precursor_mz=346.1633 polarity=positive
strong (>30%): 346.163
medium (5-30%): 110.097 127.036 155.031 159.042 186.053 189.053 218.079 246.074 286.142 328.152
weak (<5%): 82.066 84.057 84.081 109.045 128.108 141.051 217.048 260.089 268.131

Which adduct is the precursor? [M+H]+
Proposed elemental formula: C17H22F3NO3
Structure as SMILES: COC(=O)C(c1ccccc1C(F)(F)F)N1CCC(C(C)O)CC1
Proposed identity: methyl 2-[4-(1-hydroxyethyl)piperidin-1-yl]-2-[2-(trifluoromethyl)phenyl]acetate
MS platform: Bruker timsTOF Pro 2
Energy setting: stepped 20/40/60 eV
Collision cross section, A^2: 172.2
